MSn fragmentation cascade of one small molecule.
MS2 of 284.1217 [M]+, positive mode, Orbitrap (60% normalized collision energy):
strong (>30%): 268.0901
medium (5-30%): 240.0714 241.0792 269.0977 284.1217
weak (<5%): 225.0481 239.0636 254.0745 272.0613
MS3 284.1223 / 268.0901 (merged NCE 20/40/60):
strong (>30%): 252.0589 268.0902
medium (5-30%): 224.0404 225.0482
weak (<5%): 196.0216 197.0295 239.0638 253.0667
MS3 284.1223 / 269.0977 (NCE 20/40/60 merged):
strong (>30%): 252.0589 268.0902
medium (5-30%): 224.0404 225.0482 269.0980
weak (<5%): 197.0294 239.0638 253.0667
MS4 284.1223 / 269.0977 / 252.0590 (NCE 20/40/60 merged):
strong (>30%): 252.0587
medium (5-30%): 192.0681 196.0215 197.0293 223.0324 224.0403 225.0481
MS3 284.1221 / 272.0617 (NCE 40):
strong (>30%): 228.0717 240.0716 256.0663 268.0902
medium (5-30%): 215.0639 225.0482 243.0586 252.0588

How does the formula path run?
C16H18N3S+, minus CH4 gives C15H14N3S+
C16H18N3S+, minus CH3 gives C15H15N3S+, minus CH5 gives C14H10N3S+
{"formula": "C16H18N3S+", "class": "Benzothiazines", "smiles": "CN(C)c1ccc2nc3ccc(=[N+](C)C)cc-3sc2c1"}
